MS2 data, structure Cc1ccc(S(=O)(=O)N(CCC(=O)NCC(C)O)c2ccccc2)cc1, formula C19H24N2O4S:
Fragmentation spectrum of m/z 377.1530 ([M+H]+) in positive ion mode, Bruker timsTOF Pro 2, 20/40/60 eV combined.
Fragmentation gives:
91.0548 ... 8 = C7H7+, 105.0622 ... 6, 106.0658 ... 100 = C7H8N+, 117.0791 ... 8 = C5H11NO2+, 222.1368 ... 88 = C12H18N2O2+, 260.0741 ... 8 = C14H14NO2S+, 359.1419 ... 8 = C19H23N2O3S+, 377.1535 ... 10 = C19H25N2O4S+
Ion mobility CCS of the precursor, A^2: 185.9
